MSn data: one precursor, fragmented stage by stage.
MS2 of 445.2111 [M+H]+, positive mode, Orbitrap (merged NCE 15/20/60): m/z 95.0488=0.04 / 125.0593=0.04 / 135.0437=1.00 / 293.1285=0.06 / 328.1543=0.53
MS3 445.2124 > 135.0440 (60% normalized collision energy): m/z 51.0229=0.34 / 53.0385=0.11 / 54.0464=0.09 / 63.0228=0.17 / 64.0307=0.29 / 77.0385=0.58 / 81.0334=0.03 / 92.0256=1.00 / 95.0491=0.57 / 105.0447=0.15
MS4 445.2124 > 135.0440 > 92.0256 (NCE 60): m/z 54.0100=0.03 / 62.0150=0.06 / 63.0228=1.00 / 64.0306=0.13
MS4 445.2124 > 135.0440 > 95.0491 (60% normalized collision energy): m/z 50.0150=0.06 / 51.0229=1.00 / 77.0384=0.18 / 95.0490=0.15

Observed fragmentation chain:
C27H29N2O4+ -(C19H22N2O2)-> C8H7O2+ -(C2H3O)-> C6H4O+
C27H29N2O4+ -(C19H22N2O2)-> C8H7O2+ -(C2O)-> C6H7O+
{"formula": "C27H28N2O4", "smiles": "C(CNC(=O)c1ccc(OC)cc1)(c1ccc(OCC)c(OC)c1)c1c[nH]c2ccccc12"}
